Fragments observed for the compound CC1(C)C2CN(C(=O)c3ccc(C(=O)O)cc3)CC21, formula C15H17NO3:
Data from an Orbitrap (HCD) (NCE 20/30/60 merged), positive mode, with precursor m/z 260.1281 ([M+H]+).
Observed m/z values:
65.0382:21[C5H5+] 67.0539:4[C5H7+] 95.0487:4[C6H7O+] 95.0852:16[C7H11+] 105.0332:3[C7H5O+] 121.0280:8[C7H5O2+] 139.0386:10 149.0230:100[C8H5O3+] 166.0497:4[C8H8NO3+] 178.0497:19[C9H8NO3+] 260.1276:31[C15H18NO3+]
